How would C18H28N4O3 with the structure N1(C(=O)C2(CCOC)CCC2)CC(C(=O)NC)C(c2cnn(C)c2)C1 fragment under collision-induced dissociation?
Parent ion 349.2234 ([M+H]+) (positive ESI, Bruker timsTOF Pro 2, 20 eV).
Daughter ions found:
349.2238; 30
317.1979; 12
223.1558; 8
141.0915; 100
113.0965; 75
83.0858; 5
81.0702; 35
79.0546; 3
